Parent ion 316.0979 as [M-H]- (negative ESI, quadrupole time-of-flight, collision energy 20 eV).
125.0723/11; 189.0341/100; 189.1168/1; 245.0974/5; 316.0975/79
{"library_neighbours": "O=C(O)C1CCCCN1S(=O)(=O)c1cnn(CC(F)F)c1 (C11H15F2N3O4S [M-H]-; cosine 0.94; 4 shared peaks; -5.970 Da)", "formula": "C12H19N3O5S", "fragments": "245.0974 C10H17N2O3S-; 189.0341 C6H9N2O3S-; 125.0723 C6H9N2O-", "smiles": "COCCn1cc(S(=O)(=O)N2CCCCC2C(=O)O)cn1"}
